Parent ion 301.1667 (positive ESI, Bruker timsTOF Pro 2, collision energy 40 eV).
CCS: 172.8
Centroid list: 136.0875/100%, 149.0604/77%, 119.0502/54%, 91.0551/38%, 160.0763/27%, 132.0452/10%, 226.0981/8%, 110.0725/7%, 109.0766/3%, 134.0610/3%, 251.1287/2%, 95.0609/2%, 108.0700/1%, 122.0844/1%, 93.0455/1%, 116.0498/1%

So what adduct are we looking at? [M+H]+. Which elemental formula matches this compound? C16H20N4O2. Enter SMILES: COCc1ccccc1C(=O)NCCNc1ccc(C)nn1. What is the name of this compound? 2-(methoxymethyl)-N-{2-[(6-methylpyridazin-3-yl)amino]ethyl}benzamide.
